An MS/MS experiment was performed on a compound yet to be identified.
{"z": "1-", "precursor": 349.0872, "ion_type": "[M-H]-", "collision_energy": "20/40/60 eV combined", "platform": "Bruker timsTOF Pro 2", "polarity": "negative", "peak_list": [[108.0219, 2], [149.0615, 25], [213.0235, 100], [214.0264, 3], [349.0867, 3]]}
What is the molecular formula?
C16H18N2O5S
Candidate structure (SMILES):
c1(C2CC2)onc(C)c1NS(=O)(=O)c1ccc2c(c1)OCCCO2
